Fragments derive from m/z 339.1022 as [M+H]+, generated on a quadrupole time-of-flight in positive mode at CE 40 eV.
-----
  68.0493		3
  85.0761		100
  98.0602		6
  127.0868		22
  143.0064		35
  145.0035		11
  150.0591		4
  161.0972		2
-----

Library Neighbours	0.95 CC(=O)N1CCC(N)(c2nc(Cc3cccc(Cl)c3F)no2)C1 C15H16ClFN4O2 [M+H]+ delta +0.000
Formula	C15H16ClFN4O2
Precursor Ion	C15H17ClFN4O2+
Fragments	150.0591 C8H7FN2+, 143.0064 C7H5ClF+, 127.0868 C6H11N2O+, 98.0602 C5H8NO+, 85.0761 C4H9N2+
Name	1-(3-amino-3-{3-[(2-chloro-6-fluorophenyl)methyl]-1,2,4-oxadiazol-5-yl}pyrrolidin-1-yl)ethan-1-one
Smiles	CC(=O)N1CCC(N)(c2nc(Cc3c(F)cccc3Cl)no2)C1
